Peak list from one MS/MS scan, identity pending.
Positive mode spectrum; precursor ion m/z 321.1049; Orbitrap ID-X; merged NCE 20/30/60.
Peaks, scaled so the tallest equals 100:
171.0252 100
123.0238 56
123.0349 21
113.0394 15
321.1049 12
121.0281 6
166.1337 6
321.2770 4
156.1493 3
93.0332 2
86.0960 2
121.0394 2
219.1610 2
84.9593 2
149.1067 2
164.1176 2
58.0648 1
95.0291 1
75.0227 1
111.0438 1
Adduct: [M+H]+
Formula: C16H14F2N2O3
Smiles: CC1CN(C(=O)c2ccccc2OC(F)F)c2cccnc2O1
